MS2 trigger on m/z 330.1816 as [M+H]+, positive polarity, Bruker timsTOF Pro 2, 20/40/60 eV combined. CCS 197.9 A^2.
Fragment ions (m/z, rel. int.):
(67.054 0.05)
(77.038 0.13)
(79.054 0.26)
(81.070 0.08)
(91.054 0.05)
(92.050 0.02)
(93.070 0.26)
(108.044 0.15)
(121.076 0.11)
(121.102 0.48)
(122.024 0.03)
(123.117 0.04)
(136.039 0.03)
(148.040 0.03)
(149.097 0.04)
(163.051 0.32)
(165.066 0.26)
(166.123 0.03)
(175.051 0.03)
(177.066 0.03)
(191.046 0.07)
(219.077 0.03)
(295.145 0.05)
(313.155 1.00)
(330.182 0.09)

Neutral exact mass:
329.1739
Give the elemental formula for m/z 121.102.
C9H13+
Fingerprint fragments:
77.038 = phenyl
Which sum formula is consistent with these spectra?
C18H23N3O3
What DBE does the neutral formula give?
9
Which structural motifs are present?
amide, primary amine, benzene ring
Enter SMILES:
Cn1c(=O)oc2ccc(NC(=O)C3CC4CCCC(C3)C4N)cc21
